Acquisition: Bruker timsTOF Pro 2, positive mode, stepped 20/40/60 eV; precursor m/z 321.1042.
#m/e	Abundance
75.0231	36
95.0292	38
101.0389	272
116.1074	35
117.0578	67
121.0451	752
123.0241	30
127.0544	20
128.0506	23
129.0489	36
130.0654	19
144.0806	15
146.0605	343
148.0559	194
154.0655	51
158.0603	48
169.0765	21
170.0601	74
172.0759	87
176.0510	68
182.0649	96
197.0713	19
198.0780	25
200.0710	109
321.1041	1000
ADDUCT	[M+H]+
FORMULA	C19H13FN2O2
SMILES	Fc1cccc(-c2nc(COc3ccc4ncccc4c3)co2)c1
NAME	6-{[2-(3-fluorophenyl)-1,3-oxazol-4-yl]methoxy}quinoline
